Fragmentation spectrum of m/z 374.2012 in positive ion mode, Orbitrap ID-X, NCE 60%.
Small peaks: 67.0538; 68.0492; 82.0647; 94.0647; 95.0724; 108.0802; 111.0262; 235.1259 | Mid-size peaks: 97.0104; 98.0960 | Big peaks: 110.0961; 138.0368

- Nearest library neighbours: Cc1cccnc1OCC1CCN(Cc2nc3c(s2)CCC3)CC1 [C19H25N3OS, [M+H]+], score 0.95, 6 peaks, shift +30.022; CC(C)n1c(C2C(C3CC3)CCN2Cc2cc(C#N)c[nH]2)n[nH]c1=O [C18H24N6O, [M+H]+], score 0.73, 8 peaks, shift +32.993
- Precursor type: [M+H]+
- Mass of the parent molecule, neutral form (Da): 373.1936
- What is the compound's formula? C19H27N5OS
- Assign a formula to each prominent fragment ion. 138.0368 C7H8NS+; 110.0961 C7H12N+; 98.0960 C6H12N+
- Functional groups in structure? methoxy, tertiary amine, piperidine, thiazole
- Any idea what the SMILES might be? COc1nccnc1N(C)CC1CCN(Cc2nc3c(s2)CCC3)CC1
